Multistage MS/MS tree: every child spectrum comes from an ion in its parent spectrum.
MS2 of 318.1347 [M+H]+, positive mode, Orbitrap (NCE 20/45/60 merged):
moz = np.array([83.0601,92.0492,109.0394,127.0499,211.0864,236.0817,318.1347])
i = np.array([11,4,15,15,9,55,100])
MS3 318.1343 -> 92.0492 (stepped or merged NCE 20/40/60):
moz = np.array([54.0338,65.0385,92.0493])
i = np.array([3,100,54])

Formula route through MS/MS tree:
C18H16N5O+ -(C12H10N4O)-> C6H6N+
1. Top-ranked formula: C18H15N5O
2. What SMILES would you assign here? Cn1ccc(C(=O)Nc2ccc(-c3nc4ccccc4[nH]3)cc2)n1
